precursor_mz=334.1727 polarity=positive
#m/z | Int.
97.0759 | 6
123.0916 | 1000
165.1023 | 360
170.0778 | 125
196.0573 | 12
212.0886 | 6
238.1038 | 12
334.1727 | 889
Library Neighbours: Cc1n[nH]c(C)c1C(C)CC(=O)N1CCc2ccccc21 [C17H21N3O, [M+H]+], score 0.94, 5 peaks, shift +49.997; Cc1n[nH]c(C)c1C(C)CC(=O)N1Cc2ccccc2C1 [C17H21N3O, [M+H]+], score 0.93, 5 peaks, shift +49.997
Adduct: [M+H]+
Candidate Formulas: C18H21F2N3O (+0.5 ppm), C20H25ClFN (-1.6 ppm), C12H23N5O6 (+1.8 ppm), C13H19N9O2 (-2.2 ppm); 15 CHNOPSFCl formulas within 5 ppm
Formula: C18H21F2N3O
Precursor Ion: C18H22F2N3O+
Smiles: Cc1n[nH]c(C)c1C(C)CC(=O)N1CCc2c(F)ccc(F)c2C1
Instrument: Orbitrap ID-X
Collision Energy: 20% (normalized)
